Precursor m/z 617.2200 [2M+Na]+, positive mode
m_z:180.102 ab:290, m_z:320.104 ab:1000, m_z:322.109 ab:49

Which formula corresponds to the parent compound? C13H19N3O3S
Deduce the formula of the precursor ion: C26H38N6NaO6S2+
Which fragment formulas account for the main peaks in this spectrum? 180.102 C10H14NO2+
SMILES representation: C1C(CCC(=O)O)CCCN1C(=O)NCc1cscn1
MS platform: Bruker timsTOF Pro 2
Energy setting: 60 eV
Collision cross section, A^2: 232.3
